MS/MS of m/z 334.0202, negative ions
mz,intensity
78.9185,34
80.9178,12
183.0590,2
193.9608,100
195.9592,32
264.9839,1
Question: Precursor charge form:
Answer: [M-H]-
Question: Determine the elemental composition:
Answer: C14H14BrN3O2
Question: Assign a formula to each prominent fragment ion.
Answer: 193.9608 C8H5BrN-; 78.9185 Br-
Question: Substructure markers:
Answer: 78.9185 = bromide
Question: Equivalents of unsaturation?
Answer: 9
Question: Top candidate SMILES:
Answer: O=C1CCN(C(=O)c2[nH]c3ccccc3c2Br)CCN1
Question: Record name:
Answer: 1-(3-bromo-1H-indole-2-carbonyl)-1,4-diazepan-5-one
Question: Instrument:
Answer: Bruker timsTOF Pro 2
Question: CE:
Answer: 40 eV
Question: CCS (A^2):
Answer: 166.1
